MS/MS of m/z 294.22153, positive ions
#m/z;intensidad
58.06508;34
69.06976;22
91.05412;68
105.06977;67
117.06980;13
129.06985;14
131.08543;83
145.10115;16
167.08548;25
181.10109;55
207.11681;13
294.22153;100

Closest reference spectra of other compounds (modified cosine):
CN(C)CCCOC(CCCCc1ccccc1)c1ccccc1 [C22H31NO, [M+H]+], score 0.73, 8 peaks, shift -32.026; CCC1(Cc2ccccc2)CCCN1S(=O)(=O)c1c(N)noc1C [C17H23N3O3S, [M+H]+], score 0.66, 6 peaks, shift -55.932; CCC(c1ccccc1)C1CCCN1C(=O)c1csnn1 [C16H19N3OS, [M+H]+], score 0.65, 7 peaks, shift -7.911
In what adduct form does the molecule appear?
[M+H-H2O]+
Monoisotopic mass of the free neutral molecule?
311.2249
Possible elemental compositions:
C21H29NO (-0.3 ppm), C18H30FNO2 (-4.0 ppm), C14H26FN7 (+4.6 ppm); 6 CHNOPSFCl formulas within 5 ppm
Predicted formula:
C21H29NO
Marker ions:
91.05412 = benzyl/tropylium, 58.06508 = dimethyliminium
Q: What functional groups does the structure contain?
alcohol, tertiary amine, benzene ring
Deduced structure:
CN(C)CCCC(C)(O)C(Cc1ccccc1)c1ccccc1
Identified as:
6-(dimethylamino)-3-methyl-1,2-diphenyl-3-hexanol
Which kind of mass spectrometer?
Orbitrap ID-X
Energy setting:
NCE 30
